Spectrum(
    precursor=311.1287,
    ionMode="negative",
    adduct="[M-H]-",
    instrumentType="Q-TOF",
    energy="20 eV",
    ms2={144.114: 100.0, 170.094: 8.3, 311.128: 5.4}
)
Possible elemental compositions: C9H18F2N6O4 (+0.7 ppm), C14H21ClN4O2 (+2.2 ppm), C12H26ClN2O3P (-3.1 ppm), C12H25FN2O2S2 (+5.9 ppm), C11H21FN2O7 (+8.6 ppm); 40 CHNOPSFCl formulas within 10 ppm
Q: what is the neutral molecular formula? C14H21ClN4O2
Which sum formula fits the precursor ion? C14H20ClN4O2-
What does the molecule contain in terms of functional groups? amide; primary amine; urea; benzene ring; aryl chloride
Inferred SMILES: CC(C)(N)CNC(=O)CNC(=O)NCc1ccc(Cl)cc1
